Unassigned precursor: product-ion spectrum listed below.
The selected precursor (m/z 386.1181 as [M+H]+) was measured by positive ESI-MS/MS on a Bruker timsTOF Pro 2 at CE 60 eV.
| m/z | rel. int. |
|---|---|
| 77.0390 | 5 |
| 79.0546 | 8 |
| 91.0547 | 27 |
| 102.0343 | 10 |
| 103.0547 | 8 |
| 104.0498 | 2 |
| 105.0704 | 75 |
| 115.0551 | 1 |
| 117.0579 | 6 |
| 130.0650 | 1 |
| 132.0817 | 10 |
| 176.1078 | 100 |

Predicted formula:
C19H19N3O4S
Structure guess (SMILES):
N#Cc1cccc(S(=O)(=O)NC(C(=O)N2CCOCC2)c2ccccc2)c1
